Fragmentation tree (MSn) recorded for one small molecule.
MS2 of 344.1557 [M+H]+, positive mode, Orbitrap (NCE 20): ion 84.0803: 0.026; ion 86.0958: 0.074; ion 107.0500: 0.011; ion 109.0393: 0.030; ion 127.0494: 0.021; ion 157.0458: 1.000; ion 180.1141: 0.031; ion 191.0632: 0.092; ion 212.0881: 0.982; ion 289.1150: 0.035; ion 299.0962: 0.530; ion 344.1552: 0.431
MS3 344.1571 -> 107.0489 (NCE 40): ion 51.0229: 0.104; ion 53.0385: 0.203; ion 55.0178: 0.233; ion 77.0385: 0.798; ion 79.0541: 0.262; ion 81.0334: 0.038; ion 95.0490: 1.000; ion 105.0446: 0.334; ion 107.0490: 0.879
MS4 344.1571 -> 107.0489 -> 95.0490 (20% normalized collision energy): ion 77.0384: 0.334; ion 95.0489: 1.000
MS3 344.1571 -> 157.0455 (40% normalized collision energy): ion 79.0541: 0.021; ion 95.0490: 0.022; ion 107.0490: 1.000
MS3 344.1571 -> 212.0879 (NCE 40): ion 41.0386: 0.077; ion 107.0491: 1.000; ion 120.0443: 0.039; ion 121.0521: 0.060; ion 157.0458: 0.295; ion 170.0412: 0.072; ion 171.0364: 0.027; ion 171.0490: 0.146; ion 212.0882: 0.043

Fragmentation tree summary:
C19H20F2N3O+ -(C12H13F2N3)-> C7H7O+ -(C)-> C6H7O+
C19H20F2N3O+ -(C11H13N3)-> C8H7F2O+
C19H20F2N3O+ -(C8H8N2)-> C11H12F2NO+
Question: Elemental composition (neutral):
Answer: C19H19F2N3O
Question: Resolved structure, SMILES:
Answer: c1cc(OC(F)F)ccc1CN1CC(n2c(C)nc3ccccc32)C1
